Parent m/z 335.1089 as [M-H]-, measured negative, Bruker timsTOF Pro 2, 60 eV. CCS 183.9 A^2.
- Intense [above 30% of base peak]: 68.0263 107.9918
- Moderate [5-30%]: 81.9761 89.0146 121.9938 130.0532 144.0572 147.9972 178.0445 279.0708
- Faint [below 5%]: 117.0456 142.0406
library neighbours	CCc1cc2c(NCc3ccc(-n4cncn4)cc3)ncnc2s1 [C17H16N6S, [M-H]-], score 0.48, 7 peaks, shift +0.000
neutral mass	336.1157
formula	C17H16N6S
groups	benzene ring, thiophene, pyrimidine
smiles	CCc1nc(NCc2cccc(-n3cncn3)c2)c2ccsc2n1
name	2-ethyl-N-{[3-(1H-1,2,4-triazol-1-yl)phenyl]methyl}thieno[2,3-d]pyrimidin-4-amine
